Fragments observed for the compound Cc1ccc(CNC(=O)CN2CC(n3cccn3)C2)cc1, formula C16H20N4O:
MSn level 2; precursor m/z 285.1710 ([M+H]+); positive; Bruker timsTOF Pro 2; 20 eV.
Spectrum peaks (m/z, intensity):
105.0701 84 = C8H9+;
125.0716 4 = C6H9N2O+;
134.0972 2 = C9H12N+;
136.0874 13 = C7H10N3+;
154.0979 14;
180.1010 4 = C8H12N4O+;
217.1347 37 = C13H17N2O+;
285.1717 100 = C16H21N4O+
